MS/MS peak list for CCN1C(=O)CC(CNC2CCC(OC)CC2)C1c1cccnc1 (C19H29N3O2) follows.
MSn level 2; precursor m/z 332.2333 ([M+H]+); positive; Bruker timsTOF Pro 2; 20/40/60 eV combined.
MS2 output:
abundant [over 30%]	81.0699 332.2340
less abundant [5 to 30%]	79.0543 92.0498 110.0968 112.1123 118.0656 120.0810 146.0607 175.0870 177.1026 189.1029 191.1185 220.1452 300.2077
low abundance [up to 5%]	77.0386 117.0574 132.0815 142.1233 255.1498
Ion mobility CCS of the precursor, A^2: 180.5
